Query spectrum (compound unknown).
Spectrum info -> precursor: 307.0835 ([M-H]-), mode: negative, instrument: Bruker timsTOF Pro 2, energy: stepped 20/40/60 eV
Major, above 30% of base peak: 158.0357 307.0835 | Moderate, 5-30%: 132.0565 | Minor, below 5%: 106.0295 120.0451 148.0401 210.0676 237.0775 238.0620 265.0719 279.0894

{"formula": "C16H12N4O3", "smiles": "O=C1COc2cc(C(=O)Nc3nc4ccccc4[nH]3)ccc2N1"}
